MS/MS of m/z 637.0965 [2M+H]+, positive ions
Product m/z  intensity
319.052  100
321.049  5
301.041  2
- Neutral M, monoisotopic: 318.0441
- So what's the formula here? C12H15ClN2O4S
- Write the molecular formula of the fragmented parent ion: C24H31Cl2N4O8S2+
- Instrument: Bruker timsTOF Pro 2
- CE: 20 eV
- CCS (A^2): 228.4
